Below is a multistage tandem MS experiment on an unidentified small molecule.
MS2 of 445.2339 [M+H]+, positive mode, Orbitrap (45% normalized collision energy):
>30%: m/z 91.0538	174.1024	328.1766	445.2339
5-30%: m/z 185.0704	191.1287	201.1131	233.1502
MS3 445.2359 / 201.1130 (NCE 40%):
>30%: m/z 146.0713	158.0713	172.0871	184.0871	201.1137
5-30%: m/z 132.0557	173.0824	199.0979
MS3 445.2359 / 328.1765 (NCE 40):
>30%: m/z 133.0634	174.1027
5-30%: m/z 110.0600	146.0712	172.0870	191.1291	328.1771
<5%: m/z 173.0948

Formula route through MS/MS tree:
C25H29N6O2+, minus C14H16N2O2 gives C11H13N4+
C25H29N6O2+, minus C8H7N gives C17H22N5O2+
1. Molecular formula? C25H28N6O2
2. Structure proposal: Cc1noc(C)c1CC(=O)N1CCCC2(C1)Nc1cccnc1N=C2NCc1ccccc1
